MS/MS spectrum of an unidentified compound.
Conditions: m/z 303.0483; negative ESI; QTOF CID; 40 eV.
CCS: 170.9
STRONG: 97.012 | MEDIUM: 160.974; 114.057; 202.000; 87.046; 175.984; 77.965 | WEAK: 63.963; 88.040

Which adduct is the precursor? [M-H]-. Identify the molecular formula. C11H16N2O4S2. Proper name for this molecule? 2-methoxy-N-{1-[(5-methylthiophen-2-yl)sulfonyl]azetidin-3-yl}acetamide. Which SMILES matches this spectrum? COCC(=O)NC1CN(S(=O)(=O)c2ccc(C)s2)C1.
